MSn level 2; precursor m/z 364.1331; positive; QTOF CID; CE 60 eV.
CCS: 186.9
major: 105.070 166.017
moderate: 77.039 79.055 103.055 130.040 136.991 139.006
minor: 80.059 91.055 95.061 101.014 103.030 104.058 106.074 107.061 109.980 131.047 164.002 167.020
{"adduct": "[M+H]+", "formula": "C20H18ClN5", "groups": "aniline nitrogen; nitrile; benzene ring; pyridine; imidazole; aryl chloride", "smiles": "N#Cc1ccnc(N2CCc3c(ncn3CCc3ccccc3)C2)c1Cl", "name": "3-chloro-2-[1-(2-phenylethyl)-1H,4H,5H,6H,7H-imidazo[4,5-c]pyridin-5-yl]pyridine-4-carbonitrile"}
